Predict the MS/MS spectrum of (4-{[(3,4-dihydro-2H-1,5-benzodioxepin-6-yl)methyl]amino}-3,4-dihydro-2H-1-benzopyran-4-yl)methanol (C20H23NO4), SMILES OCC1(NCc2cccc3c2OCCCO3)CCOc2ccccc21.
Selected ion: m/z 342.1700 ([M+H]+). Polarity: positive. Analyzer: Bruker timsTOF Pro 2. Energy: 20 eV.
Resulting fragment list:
**intense [30-100%]** 163.0761
**moderate [5-30%]** 145.0656 / 180.1031
**faint [0-5%]** 107.0502
